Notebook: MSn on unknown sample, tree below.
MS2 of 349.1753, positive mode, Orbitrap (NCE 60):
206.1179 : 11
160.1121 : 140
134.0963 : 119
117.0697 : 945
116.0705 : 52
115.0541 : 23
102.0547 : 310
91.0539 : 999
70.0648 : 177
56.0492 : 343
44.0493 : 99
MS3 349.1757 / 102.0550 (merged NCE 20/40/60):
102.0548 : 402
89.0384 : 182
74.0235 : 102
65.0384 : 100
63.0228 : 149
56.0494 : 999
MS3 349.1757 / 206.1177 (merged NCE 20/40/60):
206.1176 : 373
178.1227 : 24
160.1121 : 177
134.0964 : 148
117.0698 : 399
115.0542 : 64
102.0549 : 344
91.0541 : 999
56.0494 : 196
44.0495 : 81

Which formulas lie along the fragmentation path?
C18H25N2O5+, minus C14H17NO3 gives C4H8NO2+
C18H25N2O5+, minus C6H9NO3 gives C12H16NO2+
adduct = [M+H]+
formula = C18H24N2O5
class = Carboxylic acids and derivatives / Amino acids, peptides, and analogues
smiles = CC(NC(CCc1ccccc1)C(=O)O)C(=O)N1CCCC1C(=O)O
name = Enalaprilat
